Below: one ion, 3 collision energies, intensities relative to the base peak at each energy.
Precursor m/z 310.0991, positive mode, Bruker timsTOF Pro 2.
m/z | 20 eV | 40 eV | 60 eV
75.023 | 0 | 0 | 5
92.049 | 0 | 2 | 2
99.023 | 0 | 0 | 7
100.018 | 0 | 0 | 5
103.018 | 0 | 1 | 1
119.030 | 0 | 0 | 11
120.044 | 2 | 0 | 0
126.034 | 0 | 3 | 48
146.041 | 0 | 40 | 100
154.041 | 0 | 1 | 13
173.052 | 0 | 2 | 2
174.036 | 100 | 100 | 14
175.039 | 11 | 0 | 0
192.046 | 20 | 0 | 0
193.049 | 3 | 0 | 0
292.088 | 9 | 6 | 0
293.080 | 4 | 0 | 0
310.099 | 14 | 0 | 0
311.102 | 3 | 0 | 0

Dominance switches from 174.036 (C10H5FNO+) to 146.041 (C9H5FN+) across the collision energy range.
Ion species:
[M+H]+
Identify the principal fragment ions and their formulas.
174.036 C10H5FNO+, 146.041 C9H5FN+, 126.034 C9H4N+
Give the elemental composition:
C17H12FN3O2
Molecule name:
N-(3-carbamoylphenyl)-6-fluoroquinoline-8-carboxamide
Structure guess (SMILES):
NC(=O)c1cccc(NC(=O)c2cc(F)cc3cccnc23)c1
